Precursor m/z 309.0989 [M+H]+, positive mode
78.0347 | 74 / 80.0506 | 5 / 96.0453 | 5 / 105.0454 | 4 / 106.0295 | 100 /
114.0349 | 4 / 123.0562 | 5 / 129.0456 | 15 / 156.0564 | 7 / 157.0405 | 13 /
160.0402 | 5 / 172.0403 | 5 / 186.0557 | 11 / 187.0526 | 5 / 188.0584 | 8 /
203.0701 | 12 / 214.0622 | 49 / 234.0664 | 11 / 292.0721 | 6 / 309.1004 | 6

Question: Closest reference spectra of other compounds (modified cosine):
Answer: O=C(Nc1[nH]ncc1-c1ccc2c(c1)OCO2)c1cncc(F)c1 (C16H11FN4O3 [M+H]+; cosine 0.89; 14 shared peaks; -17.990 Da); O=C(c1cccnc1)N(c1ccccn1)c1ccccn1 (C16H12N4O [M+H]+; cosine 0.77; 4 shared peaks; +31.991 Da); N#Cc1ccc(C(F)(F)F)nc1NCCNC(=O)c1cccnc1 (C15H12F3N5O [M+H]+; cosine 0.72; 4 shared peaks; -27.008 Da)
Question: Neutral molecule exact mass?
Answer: 308.0909
Question: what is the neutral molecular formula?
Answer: C16H12N4O3
Question: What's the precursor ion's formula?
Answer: C16H13N4O3+
Question: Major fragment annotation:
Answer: 214.0622 C11H8N3O2+, 157.0405 C9H5N2O+, 129.0456 C8H5N2+, 106.0295 C6H4NO+, 78.0347 C5H4N+
Question: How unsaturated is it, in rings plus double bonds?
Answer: 13
Question: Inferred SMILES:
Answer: O=C(Nc1[nH]ncc1-c1ccc2c(c1)OCO2)c1cccnc1
Question: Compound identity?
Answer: N-[4-(1,3-dioxaindan-5-yl)-1H-pyrazol-5-yl]pyridine-3-carboxamide
Question: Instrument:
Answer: Bruker timsTOF Pro 2
Question: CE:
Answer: 40 eV
Question: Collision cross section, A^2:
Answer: 179.2
